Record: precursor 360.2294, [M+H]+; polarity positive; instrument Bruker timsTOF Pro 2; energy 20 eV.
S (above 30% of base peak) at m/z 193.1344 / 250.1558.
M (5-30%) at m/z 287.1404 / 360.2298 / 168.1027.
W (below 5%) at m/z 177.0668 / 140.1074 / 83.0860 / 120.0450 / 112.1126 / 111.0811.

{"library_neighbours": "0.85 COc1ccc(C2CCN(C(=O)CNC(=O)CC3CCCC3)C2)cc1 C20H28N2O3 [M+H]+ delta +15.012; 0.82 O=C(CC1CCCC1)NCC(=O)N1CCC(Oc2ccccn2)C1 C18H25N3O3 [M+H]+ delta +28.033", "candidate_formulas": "C15H32F3N3OS (+0.8 ppm), C20H29N3O3 (+3.4 ppm), C17H33ClF3NO (+5.1 ppm), C16H33F3NO2P (+5.6 ppm); 27 CHNOPSFCl formulas within 10 ppm", "formula": "C20H29N3O3", "fragments": "287.1404 C16H19N2O3+; 250.1558 C13H20N3O2+; 193.1344 C11H17N2O+; 177.0668 C9H9N2O2+; 168.1027 C9H14NO2+", "groups": "amide, benzene ring", "smiles": "CCN(CC)C(=O)c1cccc(NC(=O)CNC(=O)C2CCCCC2)c1"}
